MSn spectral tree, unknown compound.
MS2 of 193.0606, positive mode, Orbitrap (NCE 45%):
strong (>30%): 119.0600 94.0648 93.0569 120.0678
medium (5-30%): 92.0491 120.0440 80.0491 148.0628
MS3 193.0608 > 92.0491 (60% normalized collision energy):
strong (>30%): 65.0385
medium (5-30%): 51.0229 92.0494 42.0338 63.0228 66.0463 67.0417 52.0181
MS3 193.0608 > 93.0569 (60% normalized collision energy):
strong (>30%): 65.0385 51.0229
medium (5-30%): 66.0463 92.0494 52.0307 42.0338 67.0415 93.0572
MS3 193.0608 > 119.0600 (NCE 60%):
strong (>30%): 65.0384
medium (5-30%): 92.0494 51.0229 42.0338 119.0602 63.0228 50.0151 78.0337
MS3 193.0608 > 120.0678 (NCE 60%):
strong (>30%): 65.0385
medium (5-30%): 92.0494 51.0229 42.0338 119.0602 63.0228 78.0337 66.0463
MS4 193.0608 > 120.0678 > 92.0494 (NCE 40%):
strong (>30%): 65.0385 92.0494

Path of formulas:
C9H9N2O3+ -(C2H2O3)-> C7H7N2+
C9H9N2O3+ -(C2HO3)-> C7H8N2+ -(CH2N)-> C6H6N+
1. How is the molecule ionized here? [M+H]+
2. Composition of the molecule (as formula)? C9H8N2O3
3. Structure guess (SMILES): Cn1cc(-c2ccc(C(=O)O)o2)cn1
4. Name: 5-(1-Methyl-1H-pyrazol-4-yl)furan-2-carboxylic acid
